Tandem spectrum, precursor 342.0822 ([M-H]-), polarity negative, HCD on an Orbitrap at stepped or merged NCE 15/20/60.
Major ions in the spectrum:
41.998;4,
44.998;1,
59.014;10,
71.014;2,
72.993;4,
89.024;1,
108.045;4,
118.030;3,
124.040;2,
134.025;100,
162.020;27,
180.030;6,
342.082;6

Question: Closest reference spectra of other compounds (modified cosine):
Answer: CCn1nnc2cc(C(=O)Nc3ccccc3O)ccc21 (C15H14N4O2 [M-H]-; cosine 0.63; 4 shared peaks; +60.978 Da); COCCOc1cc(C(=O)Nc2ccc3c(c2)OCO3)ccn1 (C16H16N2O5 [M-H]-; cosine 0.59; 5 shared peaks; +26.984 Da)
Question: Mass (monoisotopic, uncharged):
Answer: 343.0903
Question: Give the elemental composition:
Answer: C14H17NO9
Question: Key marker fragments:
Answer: 59.014 = acetate or sugar cross-ring ion, 41.998 = cyanate
Question: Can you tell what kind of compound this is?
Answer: Organic oxygen compounds > Organooxygen compounds > Carbohydrates and carbohydrate conjugates
Question: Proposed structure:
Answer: C1(O)C(OC2Oc3ccccc3N(O)C2=O)OC(CO)C(O)C1O
Question: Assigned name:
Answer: DIBOA beta-D-glucoside
Question: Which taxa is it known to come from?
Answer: Acanthus ilicifolius, Acanthus montanus and others
